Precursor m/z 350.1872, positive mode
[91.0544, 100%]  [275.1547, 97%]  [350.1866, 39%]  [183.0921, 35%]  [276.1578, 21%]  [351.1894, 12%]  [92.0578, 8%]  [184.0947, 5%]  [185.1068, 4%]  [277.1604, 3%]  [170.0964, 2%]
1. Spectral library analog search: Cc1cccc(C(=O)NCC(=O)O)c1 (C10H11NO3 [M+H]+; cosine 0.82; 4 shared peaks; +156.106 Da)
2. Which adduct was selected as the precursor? [M+H]+
3. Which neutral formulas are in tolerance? C16H26F3N3S (-0.1 ppm), C21H23N3O2 (+2.6 ppm), C15H25F2N3O4 (-4.0 ppm), C16H29FNO4P (-5.4 ppm), C26H23N (-9.0 ppm); 38 CHNOPSFCl formulas within 10 ppm
4. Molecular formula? C21H23N3O2
5. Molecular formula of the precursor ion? C21H24N3O2+
6. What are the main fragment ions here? 275.1547 C19H19N2+, 185.1068 C12H13N2+, 183.0921 C12H11N2+, 91.0544 C7H7+
7. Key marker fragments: 91.0544 = benzyl/tropylium
8. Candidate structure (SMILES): N#Cc1ccccc1N1CCC(NC(=O)COCc2ccccc2)CC1
9. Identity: 2-(benzyloxy)-N-[1-(2-cyanophenyl)piperidin-4-yl]acetamide
10. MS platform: Bruker timsTOF Pro 2
11. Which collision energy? 20 eV
12. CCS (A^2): 185.5
